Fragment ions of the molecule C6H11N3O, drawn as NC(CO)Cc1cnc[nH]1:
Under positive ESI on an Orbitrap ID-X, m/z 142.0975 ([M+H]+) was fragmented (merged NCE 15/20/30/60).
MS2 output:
ProductMz;RA %
42.034;2
44.049;6
54.034;18
56.049;3
60.044;9
68.049;8
80.049;3
81.045;97
82.052;5
83.060;9
95.060;20
99.055;2
107.060;3
124.087;100
125.071;13
142.098;66
